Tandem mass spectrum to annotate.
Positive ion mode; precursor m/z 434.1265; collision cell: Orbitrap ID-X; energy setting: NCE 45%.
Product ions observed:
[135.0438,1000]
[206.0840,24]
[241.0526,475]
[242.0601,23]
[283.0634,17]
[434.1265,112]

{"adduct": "[M+H]+", "fragments": "241.0526 C14H10ClN2+; 135.0438 C8H7O2+", "formula": "C24H20ClN3O3", "groups": "amide; benzene ring; pyridine; imidazole; aryl chloride", "smiles": "C(Cc1c(-c2ccc(Cl)cc2)nc2ccccn12)C(=O)NCc1ccc2c(c1)OCO2", "name": "N-[(2H-1,3-BENZODIOXOL-5-YL)METHYL]-3-[2-(4-CHLOROPHENYL)IMIDAZO[1,2-A]PYRIDIN-3-YL]PROPANAMIDE"}
